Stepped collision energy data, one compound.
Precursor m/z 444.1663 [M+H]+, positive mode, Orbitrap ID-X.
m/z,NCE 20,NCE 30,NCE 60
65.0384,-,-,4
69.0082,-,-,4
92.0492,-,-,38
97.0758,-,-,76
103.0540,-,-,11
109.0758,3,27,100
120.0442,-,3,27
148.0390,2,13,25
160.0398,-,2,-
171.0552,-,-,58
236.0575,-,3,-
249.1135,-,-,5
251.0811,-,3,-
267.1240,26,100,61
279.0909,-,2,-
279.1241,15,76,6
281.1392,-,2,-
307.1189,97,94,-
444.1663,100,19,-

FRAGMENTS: 307.1189 C17H15N4O2+; 279.1241 C16H15N4O+; 267.1240 C15H15N4O+; 171.0552 C10H7N2O+; 148.0390 C8H6NO2+; 120.0442 C7H6NO+; 97.0758 C5H9N2+; 92.0492 C6H6N+
FORMULA: C24H21N5O4
SMILES: Cc1cc(C)n(-c2nc(-c3ccccc3)cc(=O)n2CC(=O)Nc2ccc3c(c2)OCO3)n1
